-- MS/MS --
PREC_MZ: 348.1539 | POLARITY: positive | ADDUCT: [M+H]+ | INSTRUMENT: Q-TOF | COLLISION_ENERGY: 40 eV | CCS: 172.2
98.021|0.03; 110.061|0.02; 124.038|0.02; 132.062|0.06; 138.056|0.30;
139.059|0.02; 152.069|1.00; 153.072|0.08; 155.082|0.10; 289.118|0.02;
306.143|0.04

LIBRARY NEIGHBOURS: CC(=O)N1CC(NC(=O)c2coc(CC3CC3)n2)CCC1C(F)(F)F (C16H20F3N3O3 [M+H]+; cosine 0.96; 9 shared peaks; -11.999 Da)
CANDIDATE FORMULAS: C18H22FN3OS (-0.4 ppm), C13H25F3NO4P (-2.0 ppm), C15H20F3N3O3 (+2.7 ppm); 62 CHNOPSFCl formulas within 10 ppm
FORMULA: C15H20F3N3O3
FRAGMENTS: 155.082 C7H11N2O2+; 152.069 C6H9F3N+; 132.062 C6H8F2N+
RDBE: 6
SMILES: CCCc1nc(C(=O)NC2CCC(C(F)(F)F)N(C(C)=O)C2)co1
NAME: N-[1-acetyl-6-(trifluoromethyl)piperidin-3-yl]-2-propyl-1,3-oxazole-4-carboxamide
